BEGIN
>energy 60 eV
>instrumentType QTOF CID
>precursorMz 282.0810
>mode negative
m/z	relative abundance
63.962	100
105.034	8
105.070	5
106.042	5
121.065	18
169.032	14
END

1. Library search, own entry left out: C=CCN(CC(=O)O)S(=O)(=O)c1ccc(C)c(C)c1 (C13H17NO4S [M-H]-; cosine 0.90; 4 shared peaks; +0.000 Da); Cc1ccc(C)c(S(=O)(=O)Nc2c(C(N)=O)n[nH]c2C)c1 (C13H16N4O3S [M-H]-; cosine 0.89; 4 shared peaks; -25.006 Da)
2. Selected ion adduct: [M-H]-
3. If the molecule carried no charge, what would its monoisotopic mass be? 283.0878
4. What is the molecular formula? C13H17NO4S
5. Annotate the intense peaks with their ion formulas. 169.032 C8H9O2S-, 105.070 C8H9-, 63.962 O2S-
6. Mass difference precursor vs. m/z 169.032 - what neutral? C5H7NO2
7. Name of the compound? 2-[N-(prop-2-en-1-yl)-2-ethylbenzenesulfonamido]acetic acid
8. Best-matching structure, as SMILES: N(CC=C)(CC(=O)O)S(=O)(=O)c1ccccc1CC
